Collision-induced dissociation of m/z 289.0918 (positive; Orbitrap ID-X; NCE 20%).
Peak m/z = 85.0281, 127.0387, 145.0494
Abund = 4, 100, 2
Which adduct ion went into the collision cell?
[M+H]+
Which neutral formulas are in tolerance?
C12H16O8 (0.0 ppm), C14H13FN4S (+0.1 ppm), C8H12F4N4O3 (-0.1 ppm), C11H11F3N4O2 (+3.9 ppm); 22 CHNOPSFCl formulas within 5 ppm
Composition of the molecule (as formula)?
C12H16O8
Exercise: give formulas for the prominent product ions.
127.0387 C6H7O3+, 85.0281 C4H5O2+
Neutral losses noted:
C6H10O5 (an anhydrohexose) to 127.0387
Class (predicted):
Organooxygen compounds / Carbohydrates and carbohydrate conjugates
Structure, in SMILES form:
Cc1occc(=O)c1OC1OC(CO)C(O)C(O)C1O
What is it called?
Dianthoside
